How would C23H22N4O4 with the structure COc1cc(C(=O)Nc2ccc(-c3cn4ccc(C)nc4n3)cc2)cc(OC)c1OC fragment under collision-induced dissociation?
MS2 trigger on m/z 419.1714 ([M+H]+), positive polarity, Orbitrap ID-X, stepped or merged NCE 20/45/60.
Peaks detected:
57.0696:5 71.0851:10 85.1007:6 135.0439:9 149.0230:12 163.0388:3 181.0494:3 224.1057:42 281.1399:15 357.1342:4 361.1287:6 373.1289:4 385.1293:7 389.1243:18 403.1401:12 419.1710:100
